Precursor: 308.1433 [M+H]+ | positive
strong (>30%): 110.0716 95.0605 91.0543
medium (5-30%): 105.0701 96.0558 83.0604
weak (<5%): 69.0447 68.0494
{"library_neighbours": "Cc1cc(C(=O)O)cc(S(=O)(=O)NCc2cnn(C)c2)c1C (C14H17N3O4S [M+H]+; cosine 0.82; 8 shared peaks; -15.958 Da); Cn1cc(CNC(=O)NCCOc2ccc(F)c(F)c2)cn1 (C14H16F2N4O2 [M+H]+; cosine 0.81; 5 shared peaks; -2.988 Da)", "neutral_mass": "307.1354", "formula": "C15H21N3O2S", "groups": "sulfonamide, benzene ring, pyrazole", "name": "2-tert-butyl-N-[(1-methyl-1H-pyrazol-4-yl)methyl]benzene-1-sulfonamide", "smiles": "Cn1cc(CNS(=O)(=O)c2ccccc2C(C)(C)C)cn1", "instrument": "Bruker timsTOF Pro 2", "collision_energy": "40 eV", "ccs": "178.3"}
